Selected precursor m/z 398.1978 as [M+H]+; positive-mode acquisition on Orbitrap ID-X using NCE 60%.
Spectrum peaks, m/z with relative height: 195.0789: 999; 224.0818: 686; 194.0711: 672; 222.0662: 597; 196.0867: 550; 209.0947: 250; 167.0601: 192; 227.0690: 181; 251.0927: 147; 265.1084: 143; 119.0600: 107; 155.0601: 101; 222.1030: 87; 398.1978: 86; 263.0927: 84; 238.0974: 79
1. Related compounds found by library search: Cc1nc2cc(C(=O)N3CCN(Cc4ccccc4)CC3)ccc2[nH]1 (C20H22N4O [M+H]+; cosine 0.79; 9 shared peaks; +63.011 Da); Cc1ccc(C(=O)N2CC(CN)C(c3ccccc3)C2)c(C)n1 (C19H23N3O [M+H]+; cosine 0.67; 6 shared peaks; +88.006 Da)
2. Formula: C24H23N5O
3. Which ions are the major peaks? 224.0818 C13H10N3O+, 222.0662 C13H8N3O+, 196.0867 C12H10N3+, 195.0789 C12H9N3+, 194.0711 C12H8N3+
4. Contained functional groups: amide, aniline nitrogen, benzene ring, pyridine, piperazine, imidazole
5. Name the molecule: 1-{5-[4-(2-methylphenyl)piperazine-1-carbonyl]pyridin-2-yl}-1H-1,3-benzodiazole
6. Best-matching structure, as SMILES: Cc1ccccc1N1CCN(C(=O)c2ccc(-n3cnc4ccccc43)nc2)CC1
